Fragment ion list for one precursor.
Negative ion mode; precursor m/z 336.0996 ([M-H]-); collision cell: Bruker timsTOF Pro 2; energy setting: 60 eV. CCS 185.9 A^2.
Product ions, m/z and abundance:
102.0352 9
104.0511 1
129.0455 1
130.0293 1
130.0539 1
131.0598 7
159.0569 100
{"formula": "C18H15N3O4", "smiles": "O=C(Cc1n[nH]c(=O)c2ccccc12)Nc1ccc2c(c1)OCCO2"}
